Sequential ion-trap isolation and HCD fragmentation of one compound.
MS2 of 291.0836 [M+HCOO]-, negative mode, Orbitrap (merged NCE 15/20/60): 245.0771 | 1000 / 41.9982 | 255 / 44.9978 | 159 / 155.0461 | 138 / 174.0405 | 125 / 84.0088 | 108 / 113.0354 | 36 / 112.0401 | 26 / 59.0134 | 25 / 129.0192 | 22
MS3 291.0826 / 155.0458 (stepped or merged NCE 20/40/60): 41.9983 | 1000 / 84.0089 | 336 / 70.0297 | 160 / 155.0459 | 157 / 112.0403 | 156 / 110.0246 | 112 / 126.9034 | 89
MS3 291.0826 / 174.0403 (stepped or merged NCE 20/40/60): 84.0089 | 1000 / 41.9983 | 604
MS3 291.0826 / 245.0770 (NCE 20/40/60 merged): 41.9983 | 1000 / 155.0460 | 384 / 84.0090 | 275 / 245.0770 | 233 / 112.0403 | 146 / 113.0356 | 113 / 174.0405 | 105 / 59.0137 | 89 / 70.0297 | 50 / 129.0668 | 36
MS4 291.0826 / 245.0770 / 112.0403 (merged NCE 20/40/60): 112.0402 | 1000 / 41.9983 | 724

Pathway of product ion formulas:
C10H15N2O8-, minus C4H8O5 gives C6H7N2O3-
C10H15N2O8-, minus C4H7NO3 gives C6H8NO5-
C10H15N2O8-, minus CH2O2 gives C9H13N2O6-, minus C4H7NO4 gives C5H6NO2-
FORMULA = C9H14N2O6
CLASS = Organooxygen compounds / Carbohydrates and carbohydrate conjugates
SMILES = C1CC(=O)NC(=O)N1C1OC(CO)C(O)C1O
NAME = 5,6-Dihydrouridine
